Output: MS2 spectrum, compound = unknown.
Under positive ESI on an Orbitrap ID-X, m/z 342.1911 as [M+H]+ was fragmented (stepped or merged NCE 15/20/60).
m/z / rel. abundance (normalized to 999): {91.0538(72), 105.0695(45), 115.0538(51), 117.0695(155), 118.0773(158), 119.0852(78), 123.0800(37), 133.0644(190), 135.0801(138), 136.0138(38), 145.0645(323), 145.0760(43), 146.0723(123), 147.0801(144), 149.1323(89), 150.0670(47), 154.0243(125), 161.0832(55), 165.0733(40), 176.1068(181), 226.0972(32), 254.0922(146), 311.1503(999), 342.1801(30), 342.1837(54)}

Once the [M+H]+ adduct is accounted for, M = 342.1911 - 1.0073 = 341.1838 Da.
Formula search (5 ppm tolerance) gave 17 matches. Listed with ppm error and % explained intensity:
C17H27NO6 0.0 ppm, 46%
C18H28FNO2S +3.9 ppm, 61%
C18H23N5O2 -4.0 ppm, 65%
C10H25ClFN9O -4.8 ppm, 51%
C18H23N5O2 accounts for m/z 254.0922 as C14H12N3O2+, something the runner-up C18H28FNO2S cannot do.
Most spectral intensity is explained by C18H23N5O2; it sits at -4.0 ppm with RDBE 10.
Top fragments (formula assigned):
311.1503 C17H19N4O2+, loss of methylamine (CH5N)
254.0922 C14H12N3O2+, loss of C4H12N2
176.1068 C11H14NO+, loss of C7H10N4O
147.0801 C10H11O+, loss of C8H13N5O
145.0645 C10H9O+, loss of C8H15N5O
135.0801 C9H11O+, loss of C9H13N5O
133.0644 C9H9O+, loss of C9H15N5O
118.0773 C9H10+, loss of C9H14N5O2
117.0695 C9H9+, loss of C9H15N5O2
Explained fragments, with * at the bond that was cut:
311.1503 *Cc1c(C)cc(C(=O)Nc2cn[nH]c2C(=O)NC2CC2)cc1C
254.0922 *Cc1c(C)cc(C(=O)Nc2cn[nH]c2C(*)=O)cc1C
176.1068 *C(=O)c1cc(C)c(CNC)c(C)c1
147.0801 *Cc1c(C)cc(C(*)=O)cc1C
Correct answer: CNCc1c(C)cc(C(=O)Nc2cn[nH]c2C(=O)NC2CC2)cc1C with formula C18H23N5O2
